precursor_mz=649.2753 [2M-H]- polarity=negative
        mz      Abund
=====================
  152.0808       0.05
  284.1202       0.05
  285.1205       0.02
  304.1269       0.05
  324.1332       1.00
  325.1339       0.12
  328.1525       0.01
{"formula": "C16H18F3N3O", "precursor_ion": "C32H35F6N6O2-", "smiles": "CCCc1cc(C(=O)NCC(c2ccccc2)C(F)(F)F)[nH]n1", "instrument": "Bruker timsTOF Pro 2", "collision_energy": "20 eV", "ccs": "237.8"}
